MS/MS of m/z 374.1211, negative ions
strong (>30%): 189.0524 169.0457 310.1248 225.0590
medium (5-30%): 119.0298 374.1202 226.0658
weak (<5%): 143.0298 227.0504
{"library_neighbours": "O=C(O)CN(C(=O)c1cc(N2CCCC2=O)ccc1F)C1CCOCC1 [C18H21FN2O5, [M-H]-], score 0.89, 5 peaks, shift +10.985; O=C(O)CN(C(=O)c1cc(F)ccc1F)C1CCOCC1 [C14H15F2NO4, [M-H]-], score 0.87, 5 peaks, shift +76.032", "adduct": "[M-H]-", "candidate_formulas": "C20H19F2NO4 (+0.4 ppm), C20H23Cl2N3 (+3.9 ppm), C10H23ClFN7O3S (+7.5 ppm), C17H23ClFNO5 (+9.3 ppm); 99 CHNOPSFCl formulas within 10 ppm", "formula": "C20H19F2NO4", "precursor_ion": "C20H18F2NO4-", "fragments": "310.1248 C19H17FNO2-, 189.0524 C12H7F2-, 169.0457 C12H6F-", "smiles": "O=C(O)CN(C(=O)c1ccc(-c2ccc(F)cc2)cc1F)C1CCOCC1", "instrument": "Bruker timsTOF Pro 2", "collision_energy": "stepped 20/40/60 eV", "ccs": "206.3"}
